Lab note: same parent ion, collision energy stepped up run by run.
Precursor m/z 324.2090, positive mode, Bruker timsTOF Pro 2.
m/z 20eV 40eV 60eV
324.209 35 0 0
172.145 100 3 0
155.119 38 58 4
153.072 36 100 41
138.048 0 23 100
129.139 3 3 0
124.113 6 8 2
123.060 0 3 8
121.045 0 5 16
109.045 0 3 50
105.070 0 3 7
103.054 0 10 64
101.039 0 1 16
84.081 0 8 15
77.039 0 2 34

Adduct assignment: [M+H]+
Deduce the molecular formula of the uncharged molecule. C17H26FN3O2
What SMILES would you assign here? COc1cc(C(C)NC(=O)N2CCC(CN(C)C)C2)ccc1F
